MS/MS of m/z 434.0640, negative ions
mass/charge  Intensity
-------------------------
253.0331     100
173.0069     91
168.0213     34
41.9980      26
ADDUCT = [M-H]-
CANDIDATE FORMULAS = C22H9N7O4 (-0.7 ppm), C18H13F3N5O3P (+1.1 ppm), C21H19ClFNO4S (+1.2 ppm), C14H14Cl2F3N9 (+2.6 ppm), C17H17F4N3O2S2 (+3.3 ppm); 144 CHNOPSFCl formulas within 5 ppm
FORMULA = C21H19ClFNO4S
FRAGMENTS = 41.9980 CNO-
SMILES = Cc1cc(S(=O)(=O)C(CNC(=O)Cc2ccc(Cl)cc2)c2ccco2)ccc1F
INSTRUMENT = Orbitrap ID-X
COLLISION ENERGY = NCE 15%
